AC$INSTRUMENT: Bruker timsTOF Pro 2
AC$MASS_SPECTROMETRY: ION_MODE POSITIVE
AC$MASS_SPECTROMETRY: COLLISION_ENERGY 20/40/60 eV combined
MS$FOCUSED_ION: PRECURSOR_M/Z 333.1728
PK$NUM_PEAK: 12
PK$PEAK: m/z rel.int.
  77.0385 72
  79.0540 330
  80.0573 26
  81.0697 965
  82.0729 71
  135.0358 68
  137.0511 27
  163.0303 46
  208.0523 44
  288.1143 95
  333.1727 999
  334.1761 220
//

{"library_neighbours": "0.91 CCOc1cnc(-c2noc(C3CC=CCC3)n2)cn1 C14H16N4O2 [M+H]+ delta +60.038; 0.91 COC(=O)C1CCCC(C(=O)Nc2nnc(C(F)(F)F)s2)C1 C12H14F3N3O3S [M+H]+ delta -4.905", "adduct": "[M+H]+", "neutral_mass": "332.1649", "formula": "C17H21FN4O2", "smiles": "CN(C)C1(CNC(=O)C(=O)Nc2ccc(F)c(C#N)c2)CCCC1"}
